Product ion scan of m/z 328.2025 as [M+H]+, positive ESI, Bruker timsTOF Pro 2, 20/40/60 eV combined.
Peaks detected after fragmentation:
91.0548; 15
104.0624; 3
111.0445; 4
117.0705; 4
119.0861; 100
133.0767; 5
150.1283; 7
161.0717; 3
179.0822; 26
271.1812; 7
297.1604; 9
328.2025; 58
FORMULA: C19H25N3O2
GROUPS: amide; benzene ring; imidazole
SMILES: Cc1ccc(CN(C)C(=O)C2CCCOC2c2ncc[nH]2)cc1C
NAME: (2R,3R)-N-[(3,4-dimethylphenyl)methyl]-2-(1H-imidazol-2-yl)-N-methyloxane-3-carboxamide
